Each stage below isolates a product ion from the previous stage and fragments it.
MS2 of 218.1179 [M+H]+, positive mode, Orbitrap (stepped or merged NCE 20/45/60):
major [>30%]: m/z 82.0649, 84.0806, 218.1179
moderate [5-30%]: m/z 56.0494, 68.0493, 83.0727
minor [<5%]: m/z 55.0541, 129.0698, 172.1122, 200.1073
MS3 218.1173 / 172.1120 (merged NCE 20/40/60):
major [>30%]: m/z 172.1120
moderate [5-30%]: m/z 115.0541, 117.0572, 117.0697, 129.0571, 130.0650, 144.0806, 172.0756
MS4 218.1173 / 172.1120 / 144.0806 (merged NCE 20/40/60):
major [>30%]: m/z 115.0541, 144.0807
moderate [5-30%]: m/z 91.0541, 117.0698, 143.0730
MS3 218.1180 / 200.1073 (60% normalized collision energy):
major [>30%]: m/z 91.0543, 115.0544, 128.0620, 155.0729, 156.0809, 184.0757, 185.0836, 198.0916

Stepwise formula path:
C13H16NO2+, minus CH2O2 gives C12H14N+, minus C2H4 gives C10H10N+
C13H16NO2+, minus H2O gives C13H14NO+
Formula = C13H15NO2
Class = Organoheterocyclic compounds / Indolizidines
Smiles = O=C1C=C2C=CC3CC2(O1)C1CCCCN31
Reported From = Flueggea suffruticosa, Flueggea virosa, among others
